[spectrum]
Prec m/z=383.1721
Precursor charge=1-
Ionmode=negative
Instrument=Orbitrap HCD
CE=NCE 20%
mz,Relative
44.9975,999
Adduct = [M+HCOO]-
Formula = C19H22N4O2
Smiles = CN1CCN(C(=O)c2ccc(CNC(N)=O)cc2)Cc2ccccc21
